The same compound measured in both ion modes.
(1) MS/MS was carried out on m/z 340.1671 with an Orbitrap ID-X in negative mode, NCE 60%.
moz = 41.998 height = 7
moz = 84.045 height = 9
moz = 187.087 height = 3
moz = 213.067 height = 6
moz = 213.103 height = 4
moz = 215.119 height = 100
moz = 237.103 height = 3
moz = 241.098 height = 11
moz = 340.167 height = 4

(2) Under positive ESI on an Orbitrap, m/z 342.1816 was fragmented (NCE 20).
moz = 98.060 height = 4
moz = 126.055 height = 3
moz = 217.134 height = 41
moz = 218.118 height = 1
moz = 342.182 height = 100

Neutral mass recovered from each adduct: 341.1744 from 340.1671 as [M-H]-, 341.1743 from 342.1816 as [M+H]+.
{"formula": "C19H23N3O3", "fragments": "from the [M-H]- precursor, 241.098 C14H13N2O2-, 215.119 C13H15N2O-, 213.067 C12H9N2O2-, 84.045 C4H6NO-, 41.998 CNO-", "smiles": "Cc1oc2nc3c(c(NC(=O)CN4CCCC4=O)c2c1C)CCCC3", "name": "Coluracetam"}
